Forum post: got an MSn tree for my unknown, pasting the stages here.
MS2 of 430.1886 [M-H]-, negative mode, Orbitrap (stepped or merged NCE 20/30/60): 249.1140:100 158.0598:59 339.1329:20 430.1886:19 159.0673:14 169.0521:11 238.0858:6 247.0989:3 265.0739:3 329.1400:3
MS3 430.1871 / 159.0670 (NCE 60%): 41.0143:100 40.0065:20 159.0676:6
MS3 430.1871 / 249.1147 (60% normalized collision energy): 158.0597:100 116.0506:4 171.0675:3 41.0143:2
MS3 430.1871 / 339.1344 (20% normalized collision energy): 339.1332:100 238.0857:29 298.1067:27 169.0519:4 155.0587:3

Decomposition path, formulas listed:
C24H24N5O3-, minus C7H7 gives C17H17N5O3-
1. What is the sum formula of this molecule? C24H25N5O3
2. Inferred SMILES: COCCNC(=O)Cc1c(C)n(Cc2ccccc2)c2nc(-c3ccccc3)nn2c1=O
3. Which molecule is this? 2-{4-BENZYL-5-METHYL-7-OXO-2-PHENYL-4H,7H-[1,2,4]TRIAZOLO[1,5-A]PYRIMIDIN-6-YL}-N-(2-METHOXYETHYL)ACETAMIDE
